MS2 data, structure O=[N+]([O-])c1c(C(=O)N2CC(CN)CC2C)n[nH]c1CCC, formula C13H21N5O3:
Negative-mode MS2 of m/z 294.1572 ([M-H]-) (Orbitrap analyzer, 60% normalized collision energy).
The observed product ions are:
41.998	100
51.024	81
57.993	5
65.039	4
65.998	18
67.030	6
85.004	59
91.030	40
94.004	5
118.041	19
135.019	17
153.030	99
154.061	8
167.046	4
258.135	4
294.157	6
